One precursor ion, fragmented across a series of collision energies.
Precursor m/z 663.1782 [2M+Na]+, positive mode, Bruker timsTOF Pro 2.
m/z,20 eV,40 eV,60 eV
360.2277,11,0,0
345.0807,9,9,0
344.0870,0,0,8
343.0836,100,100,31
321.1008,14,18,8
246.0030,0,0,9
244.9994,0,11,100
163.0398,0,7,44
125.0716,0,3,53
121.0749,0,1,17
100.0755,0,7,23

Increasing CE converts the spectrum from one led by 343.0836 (C14H16N4NaO3S+) to one led by 244.9994 (C9H6N2NaO3S+).
Based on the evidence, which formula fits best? C14H16N4O3S. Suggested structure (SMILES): S(=O)(=O)(Nc1nnc(CC(C)C)o1)c1cccc(C)c1C#N.
